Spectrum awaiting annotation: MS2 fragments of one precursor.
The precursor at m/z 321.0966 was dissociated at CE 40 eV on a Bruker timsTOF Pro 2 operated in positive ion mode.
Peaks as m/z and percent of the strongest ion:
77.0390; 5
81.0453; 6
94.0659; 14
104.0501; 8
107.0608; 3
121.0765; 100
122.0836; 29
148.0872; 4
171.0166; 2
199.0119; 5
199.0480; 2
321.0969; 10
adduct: [M+H]+
formula: C15H11F3N4O
smiles: n1cc2n(c1)CCC(c1nc(-c3cc(F)c(F)c(F)c3)no1)C2
name: 5-{5H,6H,7H,8H-imidazo[1,5-a]pyridin-7-yl}-3-(3,4,5-trifluorophenyl)-1,2,4-oxadiazole
